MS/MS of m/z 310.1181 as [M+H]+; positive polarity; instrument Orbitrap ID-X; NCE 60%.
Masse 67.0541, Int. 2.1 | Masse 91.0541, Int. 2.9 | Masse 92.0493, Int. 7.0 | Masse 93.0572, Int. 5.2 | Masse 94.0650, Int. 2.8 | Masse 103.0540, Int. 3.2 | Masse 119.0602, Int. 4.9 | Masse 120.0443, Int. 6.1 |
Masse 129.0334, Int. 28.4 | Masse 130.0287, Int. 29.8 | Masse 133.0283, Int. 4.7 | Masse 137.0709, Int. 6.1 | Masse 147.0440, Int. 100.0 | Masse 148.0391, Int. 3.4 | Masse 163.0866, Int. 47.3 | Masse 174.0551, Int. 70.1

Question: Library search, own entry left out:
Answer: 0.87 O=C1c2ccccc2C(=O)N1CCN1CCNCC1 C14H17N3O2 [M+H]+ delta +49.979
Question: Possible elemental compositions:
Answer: C17H15N3O3 (-1.7 ppm), C8H17FN7O3P (-2.0 ppm), C9H17ClFN7O2 (-2.6 ppm), C10H20F4NO3P (-2.8 ppm), C10H21ClN5O2P (-4.3 ppm); 21 CHNOPSFCl formulas within 5 ppm
Question: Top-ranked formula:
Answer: C17H15N3O3
Question: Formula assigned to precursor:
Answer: C17H16N3O3+
Question: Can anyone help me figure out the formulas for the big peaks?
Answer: 174.0551 C10H8NO2+, 163.0866 C9H11N2O+, 130.0287 C8H4NO+
Question: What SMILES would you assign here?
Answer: O=C1c2ccccc2C(=O)N1CCn1nc(C2CC2)ccc1=O
